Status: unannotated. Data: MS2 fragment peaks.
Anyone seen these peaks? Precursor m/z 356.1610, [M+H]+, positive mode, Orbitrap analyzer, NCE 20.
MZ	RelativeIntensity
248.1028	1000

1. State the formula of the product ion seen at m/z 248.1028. C12H14N3O3+
2. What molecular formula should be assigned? C19H21N3O4
3. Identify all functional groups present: ketone; methoxy; benzene ring; pyrimidine
4. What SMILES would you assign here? COc1ccc(C2=C(C(C)=O)C(C)Nc3c2c(=O)n(C)c(=O)n3C)cc1
